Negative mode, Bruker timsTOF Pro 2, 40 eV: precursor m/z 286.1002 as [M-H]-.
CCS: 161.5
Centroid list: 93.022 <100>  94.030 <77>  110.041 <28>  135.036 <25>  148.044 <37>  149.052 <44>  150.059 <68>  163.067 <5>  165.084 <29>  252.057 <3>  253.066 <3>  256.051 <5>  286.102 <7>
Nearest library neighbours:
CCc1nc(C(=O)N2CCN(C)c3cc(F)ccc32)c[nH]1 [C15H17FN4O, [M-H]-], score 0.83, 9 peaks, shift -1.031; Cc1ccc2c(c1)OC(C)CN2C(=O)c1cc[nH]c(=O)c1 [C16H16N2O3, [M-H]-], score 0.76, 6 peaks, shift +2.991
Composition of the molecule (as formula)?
C15H14FN3O2
Which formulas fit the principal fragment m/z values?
150.059 C8H7FN2-, 94.030 C5H4NO-, 93.022 C5H3NO-
The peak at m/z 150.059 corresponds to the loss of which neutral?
C7H6NO2
Candidate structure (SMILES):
CN1CCN(C(=O)c2ncccc2O)c2ccc(F)cc21
